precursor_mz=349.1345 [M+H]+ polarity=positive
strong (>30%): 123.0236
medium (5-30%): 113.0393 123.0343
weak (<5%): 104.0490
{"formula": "C21H17FN2O2", "smiles": "Cc1ccc(C2CC(c3ccccc3)=NN2C(=O)c2ccc(F)cc2)o1", "instrument": "Orbitrap ID-X", "collision_energy": "NCE 60%"}
